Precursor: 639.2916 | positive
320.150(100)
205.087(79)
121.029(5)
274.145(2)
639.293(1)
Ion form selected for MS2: [2M+H]+
Monoisotopic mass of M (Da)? 319.1420
Which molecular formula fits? C17H21NO5
Product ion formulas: 320.150 C17H22NO5+; 205.087 C12H13O3+; 121.029 C7H5O2+
Molecular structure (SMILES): O=C(O)C1CCCN1C(=O)c1cccc(OCC2CCCO2)c1
Which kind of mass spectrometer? Bruker timsTOF Pro 2
Which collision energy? 20/40/60 eV combined
CCS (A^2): 246.2
